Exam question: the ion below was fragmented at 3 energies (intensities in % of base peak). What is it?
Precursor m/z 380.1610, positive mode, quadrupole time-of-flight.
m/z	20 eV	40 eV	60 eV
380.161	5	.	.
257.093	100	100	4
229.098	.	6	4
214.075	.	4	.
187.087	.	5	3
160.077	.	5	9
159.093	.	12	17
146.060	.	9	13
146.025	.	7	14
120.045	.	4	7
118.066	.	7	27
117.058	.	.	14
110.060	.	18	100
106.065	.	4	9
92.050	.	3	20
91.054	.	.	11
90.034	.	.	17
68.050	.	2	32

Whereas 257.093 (C14H13N2O3+) is the most intense fragment under gentle conditions, 110.060 (C6H8NO+) prevails under harsh ones.
adduct: [M+H]+
formula: C21H21N3O4
smiles: COc1cccc(NC(=O)c2cccc(NC(=O)Cc3c(C)noc3C)c2)c1
